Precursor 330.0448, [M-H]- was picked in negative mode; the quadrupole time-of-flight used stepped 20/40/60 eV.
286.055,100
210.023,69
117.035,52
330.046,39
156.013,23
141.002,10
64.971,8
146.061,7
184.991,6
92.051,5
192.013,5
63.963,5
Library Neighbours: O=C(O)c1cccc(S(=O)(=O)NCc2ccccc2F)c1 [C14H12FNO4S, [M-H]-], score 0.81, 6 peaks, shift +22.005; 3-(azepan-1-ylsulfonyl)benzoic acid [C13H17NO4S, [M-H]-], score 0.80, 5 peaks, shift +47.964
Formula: C16H13NO5S
Fragments: 286.055 C15H12NO3S-; 210.023 C9H8NO3S-; 156.013 C6H6NO2S-; 141.002 C6H5O2S-; 117.035 C8H5O-
Smiles: O=C(O)c1cccc(S(=O)(=O)NCc2cc3ccccc3o2)c1
